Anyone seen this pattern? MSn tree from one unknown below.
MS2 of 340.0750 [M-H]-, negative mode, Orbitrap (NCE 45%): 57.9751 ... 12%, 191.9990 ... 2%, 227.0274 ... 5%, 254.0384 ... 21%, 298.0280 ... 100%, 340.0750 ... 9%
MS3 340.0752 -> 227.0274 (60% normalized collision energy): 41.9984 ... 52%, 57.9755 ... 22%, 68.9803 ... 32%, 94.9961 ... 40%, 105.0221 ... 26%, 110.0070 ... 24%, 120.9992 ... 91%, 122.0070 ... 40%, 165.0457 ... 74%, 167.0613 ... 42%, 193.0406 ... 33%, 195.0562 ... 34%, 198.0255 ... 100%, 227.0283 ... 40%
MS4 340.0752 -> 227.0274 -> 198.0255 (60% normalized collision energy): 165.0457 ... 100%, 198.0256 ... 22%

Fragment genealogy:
C17H14N3O3S- -(C5H7NO2)-> C12H7N2OS- -(CHO)-> C11H6N2S-
{"formula": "C17H15N3O3S", "smiles": "CC(C)OC(=O)c1ccc2nc(NC(=O)c3cccnc3)sc2c1"}
